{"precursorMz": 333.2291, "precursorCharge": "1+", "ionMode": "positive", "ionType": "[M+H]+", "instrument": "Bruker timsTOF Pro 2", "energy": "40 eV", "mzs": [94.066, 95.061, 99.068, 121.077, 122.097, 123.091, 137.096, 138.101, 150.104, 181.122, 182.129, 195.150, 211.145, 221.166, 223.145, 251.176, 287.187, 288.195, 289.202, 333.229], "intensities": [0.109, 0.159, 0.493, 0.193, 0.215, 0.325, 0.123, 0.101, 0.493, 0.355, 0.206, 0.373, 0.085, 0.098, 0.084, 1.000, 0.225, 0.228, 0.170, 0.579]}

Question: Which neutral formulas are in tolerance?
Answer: C15H29FN4O3 (-1.6 ppm), C18H28N4O2 (+1.8 ppm), C16H33N2O3P (-3.2 ppm), C18H36OS2 (+3.2 ppm), C15H32N4O2S (-8.3 ppm); 16 CHNOPSFCl formulas within 10 ppm
Question: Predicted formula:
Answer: C18H28N4O2
Question: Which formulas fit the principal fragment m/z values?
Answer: 251.176 C14H23N2O2+, 195.150 C11H19N2O+, 150.104 C8H12N3+
Question: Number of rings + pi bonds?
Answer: 7
Question: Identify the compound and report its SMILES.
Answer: Cn1cc(C2(C)CN(CCCC3(C#N)CCOCC3)CCO2)cn1
